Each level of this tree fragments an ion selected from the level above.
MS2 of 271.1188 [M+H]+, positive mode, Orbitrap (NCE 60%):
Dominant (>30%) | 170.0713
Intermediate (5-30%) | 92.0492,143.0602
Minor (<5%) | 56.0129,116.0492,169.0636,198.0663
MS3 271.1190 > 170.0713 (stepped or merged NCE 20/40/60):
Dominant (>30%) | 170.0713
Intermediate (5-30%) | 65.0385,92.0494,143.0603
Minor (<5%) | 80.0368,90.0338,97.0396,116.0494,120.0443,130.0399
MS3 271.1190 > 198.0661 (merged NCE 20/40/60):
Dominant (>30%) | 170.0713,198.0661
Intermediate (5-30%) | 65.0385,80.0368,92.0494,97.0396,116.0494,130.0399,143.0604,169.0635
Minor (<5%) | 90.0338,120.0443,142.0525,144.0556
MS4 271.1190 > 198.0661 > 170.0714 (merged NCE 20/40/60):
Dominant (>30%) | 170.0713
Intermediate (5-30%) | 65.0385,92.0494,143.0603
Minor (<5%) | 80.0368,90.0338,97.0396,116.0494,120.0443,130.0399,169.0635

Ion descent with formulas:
C14H15N4O2+ -(C4H7NO2)-> C10H8N3+
C14H15N4O2+ -(C3H7NO)-> C11H8N3O+ -(CO)-> C10H8N3+
- From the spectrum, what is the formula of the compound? C14H14N4O2
- Compound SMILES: O=C(c1cccc(Nc2ncccn2)c1)N1CC(O)C1
